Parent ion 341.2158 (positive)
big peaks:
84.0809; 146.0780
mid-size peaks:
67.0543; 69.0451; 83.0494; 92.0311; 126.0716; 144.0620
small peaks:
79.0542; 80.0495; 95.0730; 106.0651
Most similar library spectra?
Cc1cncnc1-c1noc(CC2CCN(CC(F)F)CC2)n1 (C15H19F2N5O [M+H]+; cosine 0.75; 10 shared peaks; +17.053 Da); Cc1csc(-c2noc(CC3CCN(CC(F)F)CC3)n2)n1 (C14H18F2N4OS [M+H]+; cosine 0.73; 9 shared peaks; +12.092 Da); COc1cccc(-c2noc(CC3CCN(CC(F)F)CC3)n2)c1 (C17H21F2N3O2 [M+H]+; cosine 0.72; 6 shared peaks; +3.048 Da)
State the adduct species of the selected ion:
[M+H]+
Neutral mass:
340.2075
Which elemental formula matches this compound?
C17H26F2N4O
What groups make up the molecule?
amide; tertiary amine; piperidine; imidazole
Inferred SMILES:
O=C(CC1CCN(CC(F)F)CC1)NC1CCCC1n1ccnc1
What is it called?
rac-2-[1-(2,2-difluoroethyl)piperidin-4-yl]-N-[(1R,2S)-2-(1H-imidazol-1-yl)cyclopentyl]acetamide
Instrument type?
Bruker timsTOF Pro 2
Collision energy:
60 eV
CCS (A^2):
170.7
